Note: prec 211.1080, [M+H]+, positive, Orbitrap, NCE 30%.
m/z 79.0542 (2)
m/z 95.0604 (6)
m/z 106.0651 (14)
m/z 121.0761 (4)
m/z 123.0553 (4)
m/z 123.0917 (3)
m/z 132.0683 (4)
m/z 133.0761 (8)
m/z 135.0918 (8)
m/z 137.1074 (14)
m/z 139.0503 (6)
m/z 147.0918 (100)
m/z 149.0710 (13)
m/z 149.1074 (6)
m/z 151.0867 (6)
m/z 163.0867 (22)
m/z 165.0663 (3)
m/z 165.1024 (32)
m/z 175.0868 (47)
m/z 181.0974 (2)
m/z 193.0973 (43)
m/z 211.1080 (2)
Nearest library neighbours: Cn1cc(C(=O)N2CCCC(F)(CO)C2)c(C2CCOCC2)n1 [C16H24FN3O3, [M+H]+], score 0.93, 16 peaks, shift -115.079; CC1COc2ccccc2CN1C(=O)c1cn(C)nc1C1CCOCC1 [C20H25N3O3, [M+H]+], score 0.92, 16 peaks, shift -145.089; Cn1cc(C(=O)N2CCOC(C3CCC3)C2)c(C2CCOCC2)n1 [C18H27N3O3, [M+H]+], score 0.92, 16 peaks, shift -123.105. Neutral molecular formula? C10H14N2O3. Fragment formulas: 193.0973 C10H13N2O2+; 175.0868 C10H11N2O+; 147.0918 C9H11N2+. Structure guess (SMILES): C1CC(c2nn(C)cc2C(=O)O)CCO1.
